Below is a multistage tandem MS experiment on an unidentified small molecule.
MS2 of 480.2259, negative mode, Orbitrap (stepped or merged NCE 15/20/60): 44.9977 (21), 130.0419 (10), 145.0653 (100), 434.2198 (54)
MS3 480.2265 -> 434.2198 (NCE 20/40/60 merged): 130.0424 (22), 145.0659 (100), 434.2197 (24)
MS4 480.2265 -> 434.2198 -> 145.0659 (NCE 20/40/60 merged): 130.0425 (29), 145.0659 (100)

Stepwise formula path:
C25H30N5O5- -(CH2O2)-> C24H28N5O3- -(C14H19N5O2)-> C10H9O-
Ionized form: [M+HCOO]-
Neutral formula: C24H29N5O3
Please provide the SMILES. CCc1ccc2occ(C(=O)NC3CCCN(c4cc(N5CCOCC5)ncn4)C3)c2c1
